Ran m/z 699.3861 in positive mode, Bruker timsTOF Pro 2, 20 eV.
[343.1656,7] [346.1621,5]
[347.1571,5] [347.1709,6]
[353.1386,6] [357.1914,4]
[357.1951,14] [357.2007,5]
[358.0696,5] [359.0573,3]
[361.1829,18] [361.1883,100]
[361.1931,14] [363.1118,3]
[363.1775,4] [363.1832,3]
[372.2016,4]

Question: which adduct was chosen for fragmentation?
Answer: [2M+Na]+
Question: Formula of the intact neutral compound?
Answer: C21H26N2O2
